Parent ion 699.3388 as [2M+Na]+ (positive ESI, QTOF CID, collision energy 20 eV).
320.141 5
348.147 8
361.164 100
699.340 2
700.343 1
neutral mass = 338.1743
formula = C19H22N4O2
